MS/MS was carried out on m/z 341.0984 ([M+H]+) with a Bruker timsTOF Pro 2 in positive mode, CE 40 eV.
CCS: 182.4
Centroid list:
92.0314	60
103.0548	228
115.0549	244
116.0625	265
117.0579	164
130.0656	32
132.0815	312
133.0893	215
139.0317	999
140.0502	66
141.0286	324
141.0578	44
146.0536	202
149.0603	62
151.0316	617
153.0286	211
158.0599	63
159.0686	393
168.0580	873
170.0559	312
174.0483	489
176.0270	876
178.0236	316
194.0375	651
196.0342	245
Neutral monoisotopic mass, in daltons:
340.0902
Candidate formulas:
C16H13FN6S (+1.4 ppm), C15H15ClF2N4O (+2.6 ppm), C13H11F3N6O2 (+4.6 ppm), C16H18F2N2S2 (+9.3 ppm); 96 CHNOPSFCl formulas within 10 ppm
Formula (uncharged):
C15H15ClF2N4O
Which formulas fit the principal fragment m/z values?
194.0375 C10H9ClNO+; 146.0536 C5H6F2N3+; 103.0548 C8H7+
What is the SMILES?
O=C(Nc1cnn(CC(F)F)c1)N1CCc2cc(Cl)ccc2C1
